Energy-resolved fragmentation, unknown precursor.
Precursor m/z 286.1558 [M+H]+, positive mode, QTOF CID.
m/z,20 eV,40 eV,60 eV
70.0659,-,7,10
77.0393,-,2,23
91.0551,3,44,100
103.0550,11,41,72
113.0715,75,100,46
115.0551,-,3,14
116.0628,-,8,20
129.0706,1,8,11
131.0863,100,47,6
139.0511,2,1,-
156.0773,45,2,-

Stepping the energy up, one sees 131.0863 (C10H11+) lose its lead to 91.0551 (C7H7+).
Annotate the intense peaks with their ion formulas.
156.0773 C6H10N3O2+, 131.0863 C10H11+, 129.0706 C10H9+, 116.0628 C9H8+, 115.0551 C9H7+, 113.0715 C5H9N2O+, 103.0550 C8H7+, 91.0551 C7H7+
Best-fit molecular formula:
C16H19N3O2
Tentative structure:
Cc1nc(NC(=O)NC2(c3ccccc3)CCC2)oc1C
Title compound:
1-(4,5-dimethyl-1,3-oxazol-2-yl)-3-(1-phenylcyclobutyl)urea
